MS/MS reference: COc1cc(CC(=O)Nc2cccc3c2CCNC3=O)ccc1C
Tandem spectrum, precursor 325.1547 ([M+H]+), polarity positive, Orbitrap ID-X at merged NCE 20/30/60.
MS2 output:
ABUNDANT, over 30%: [120.080 [C8H10N+],135.080 [C9H11O+],146.060 [C9H8NO+],163.087 [C9H11N2O+],325.155 [C19H21N2O3+]]
LESS ABUNDANT, 5 to 30%: [79.054 [C6H7+],91.054 [C7H7+],103.054 [C8H7+],105.070 [C8H9+],118.065 [C8H8N+],120.057 [C8H8O+]]
LOW ABUNDANCE, up to 5%: [95.049]
